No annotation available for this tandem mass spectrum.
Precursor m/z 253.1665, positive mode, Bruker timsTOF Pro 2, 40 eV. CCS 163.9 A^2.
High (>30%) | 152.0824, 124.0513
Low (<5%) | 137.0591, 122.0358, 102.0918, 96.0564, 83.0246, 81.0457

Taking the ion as [M+H]+, the neutral mass is 253.1665 - 1.0073 = 252.1592 Da.
Formula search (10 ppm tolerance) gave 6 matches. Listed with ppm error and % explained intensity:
C9H21FN4O3 -2.2 ppm, 36%
C12H20N4O2 +2.4 ppm, 100%
C10H25N2O3P -4.2 ppm, 97%
C11H25ClN2O2 -4.9 ppm, 93%
C7H21ClN8 +5.8 ppm, 96%
We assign C12H20N4O2, which fits the MS/MS peaks best (+2.4 ppm; RDBE = 5).
Key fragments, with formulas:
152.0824 C7H10N3O+, loss of C5H11NO
124.0513 C5H6N3O+, loss of C7H15NO
96.0564 C4H6N3+, loss of C8H15NO2
Bond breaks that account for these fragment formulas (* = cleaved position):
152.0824 *C(=O)Nc1cc(CC)nn1C
124.0513 *C(=O)Nc1cc(*)nn1C
96.0564 *Nc1cc(*)nn1C
Top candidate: N-(3-ethyl-1-methyl-1H-pyrazol-5-yl)-3-(hydroxymethyl)pyrrolidine-1-carboxamide, C12H20N4O2, SMILES c1c(CC)nn(C)c1NC(=O)N1CCC(CO)C1
